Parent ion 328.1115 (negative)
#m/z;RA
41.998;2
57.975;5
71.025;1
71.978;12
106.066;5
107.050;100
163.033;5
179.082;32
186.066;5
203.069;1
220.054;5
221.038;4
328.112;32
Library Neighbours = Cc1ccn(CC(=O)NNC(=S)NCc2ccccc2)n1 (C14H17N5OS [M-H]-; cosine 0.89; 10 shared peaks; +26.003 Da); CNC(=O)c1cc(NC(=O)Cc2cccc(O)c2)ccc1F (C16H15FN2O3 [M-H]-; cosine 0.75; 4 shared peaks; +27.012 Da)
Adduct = [M-H]-
Neutral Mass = 329.1198
Candidate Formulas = C11H22Cl2FN5O (+0.7 ppm), C15H21FNO4P (-1.4 ppm), C10H16FN9OS (+1.6 ppm), C17H19N3O2S (-3.1 ppm); 27 CHNOPSFCl formulas within 5 ppm
Formula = C17H19N3O2S
Fragments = 179.082 C9H11N2O2-, 163.033 C8H7N2S-, 107.050 C7H7O-, 106.066 C7H8N-, 71.978 CN2S-
Rdbe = 10
Smiles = Cc1cccc(OCC(=O)NNC(=S)NCc2ccccc2)c1
Instrument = Orbitrap ID-X
Collision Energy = merged NCE 20/30/60
